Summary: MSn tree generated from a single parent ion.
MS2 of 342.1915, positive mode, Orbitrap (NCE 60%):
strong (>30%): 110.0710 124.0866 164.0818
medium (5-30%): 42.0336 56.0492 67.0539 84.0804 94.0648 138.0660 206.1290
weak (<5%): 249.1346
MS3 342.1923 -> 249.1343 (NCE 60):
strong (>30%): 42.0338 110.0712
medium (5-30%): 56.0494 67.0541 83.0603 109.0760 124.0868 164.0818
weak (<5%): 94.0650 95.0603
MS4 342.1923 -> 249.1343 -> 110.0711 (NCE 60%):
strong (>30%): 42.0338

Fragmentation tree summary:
C18H24N5O2+ -(C6H7N)-> C12H17N4O2+ -(C7H9NO2)-> C5H8N3+
What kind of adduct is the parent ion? [M+H]+
Q: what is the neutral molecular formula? C18H23N5O2
Annotated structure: CN(C(=O)C1CCCN(C(=O)Nc2ccccc2)C1)c1cnn(C)c1
